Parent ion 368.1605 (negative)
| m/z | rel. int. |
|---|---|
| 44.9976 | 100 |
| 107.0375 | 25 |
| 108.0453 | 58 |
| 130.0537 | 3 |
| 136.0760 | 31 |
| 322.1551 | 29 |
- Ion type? [M+HCOO]-
- Formula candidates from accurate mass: C12H18FN9O (+1.4 ppm), C19H21N3O2 (-3.3 ppm), C10H23FN7O2P (-3.7 ppm), C15H17N9 (+5.0 ppm); 15 CHNOPSFCl formulas within 5 ppm
- Which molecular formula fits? C19H21N3O2
- Any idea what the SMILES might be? CCOc1ccccc1NC(=O)Nc1cn(CC)c2ccccc12
- Which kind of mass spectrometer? Orbitrap ID-X, MSn scans merged into one pseudo-MS2
- Which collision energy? merged NCE 15/20/40/60
